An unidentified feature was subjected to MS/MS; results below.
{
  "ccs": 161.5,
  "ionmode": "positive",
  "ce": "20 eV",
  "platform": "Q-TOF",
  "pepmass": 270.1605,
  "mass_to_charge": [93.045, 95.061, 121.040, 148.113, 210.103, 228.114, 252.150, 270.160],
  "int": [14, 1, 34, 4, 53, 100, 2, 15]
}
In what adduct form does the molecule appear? [M+H]+
What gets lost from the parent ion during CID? C3H6 (propene) to 228.114
What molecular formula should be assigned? C16H19N3O
Moieties: amide; benzene ring
Propose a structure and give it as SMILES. Cc1cnc(C(=O)N(c2ccccc2C)C(C)C)cn1
